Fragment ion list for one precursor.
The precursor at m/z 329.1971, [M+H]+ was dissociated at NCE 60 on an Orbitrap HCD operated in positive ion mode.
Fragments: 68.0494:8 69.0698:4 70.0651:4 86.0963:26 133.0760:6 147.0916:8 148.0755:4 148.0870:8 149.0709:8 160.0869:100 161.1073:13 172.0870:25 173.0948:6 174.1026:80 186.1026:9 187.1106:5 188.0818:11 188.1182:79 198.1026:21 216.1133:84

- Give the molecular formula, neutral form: C18H24N4O2
- SMILES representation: Cc1cc(C)c(C#N)c(N2CCOC(C(=O)N3CCCCC3)C2)n1
- Proposed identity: 4,6-dimethyl-2-[2-(piperidine-1-carbonyl)morpholin-4-yl]pyridine-3-carbonitrile
